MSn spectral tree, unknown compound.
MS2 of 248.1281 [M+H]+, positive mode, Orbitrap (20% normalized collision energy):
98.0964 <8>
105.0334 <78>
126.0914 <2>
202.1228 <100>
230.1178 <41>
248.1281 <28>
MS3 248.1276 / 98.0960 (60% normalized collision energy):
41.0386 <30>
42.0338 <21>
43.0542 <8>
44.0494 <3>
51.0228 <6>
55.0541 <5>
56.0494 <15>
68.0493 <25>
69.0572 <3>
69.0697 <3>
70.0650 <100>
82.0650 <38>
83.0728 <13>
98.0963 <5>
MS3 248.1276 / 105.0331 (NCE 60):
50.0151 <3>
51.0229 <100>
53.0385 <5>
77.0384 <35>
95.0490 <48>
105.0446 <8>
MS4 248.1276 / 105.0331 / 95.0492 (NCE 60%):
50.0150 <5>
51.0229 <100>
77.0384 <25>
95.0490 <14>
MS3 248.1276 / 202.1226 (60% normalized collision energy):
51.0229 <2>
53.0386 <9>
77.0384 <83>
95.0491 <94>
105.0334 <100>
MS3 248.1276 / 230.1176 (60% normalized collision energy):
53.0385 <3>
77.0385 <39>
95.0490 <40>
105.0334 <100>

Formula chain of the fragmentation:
C14H18NO3+, minus C8H6O3 gives C6H12N+
C14H18NO3+, minus C7H13NO2 gives C7H5O+
C14H18NO3+, minus CH2O2 gives C13H16NO+
C14H18NO3+, minus H2O gives C14H16NO2+
{"formula": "C14H17NO3", "smiles": "C1N(C(=O)c2ccccc2)CCCC1(C)C(=O)O"}
